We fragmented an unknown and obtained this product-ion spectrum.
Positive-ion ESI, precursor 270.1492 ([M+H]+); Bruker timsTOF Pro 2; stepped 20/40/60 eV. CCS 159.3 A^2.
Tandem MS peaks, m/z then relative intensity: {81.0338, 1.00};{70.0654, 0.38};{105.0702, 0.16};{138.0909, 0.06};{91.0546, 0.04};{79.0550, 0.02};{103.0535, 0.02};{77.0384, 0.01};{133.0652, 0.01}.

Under [M+H]+, neutral M equals 270.1492 - 1.0073 = 269.1419 Da.
17 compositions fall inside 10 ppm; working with C17H19NO2 (+1.3 ppm; RDBE 9).
Explaining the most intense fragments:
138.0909 C8H12NO+, loss of C9H8O
105.0702 C8H9+, loss of C9H11NO2
91.0546 C7H7+, loss of C10H13NO2; benzyl/tropylium
81.0338 C5H5O+, loss of C12H15NO
70.0654 C4H8N+, loss of C13H12O2
Fragment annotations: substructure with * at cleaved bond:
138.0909 *N(Cc1ccco1)C1CC1
105.0702 *CCc1ccccc1
91.0546 *Cc1ccccc1
81.0338 *Cc1ccco1
What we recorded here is N-cyclopropyl-N-[(furan-2-yl)methyl]-3-phenylpropanamide, with formula C17H19NO2 and SMILES O=C(CCc1ccccc1)N(Cc1ccco1)C1CC1.
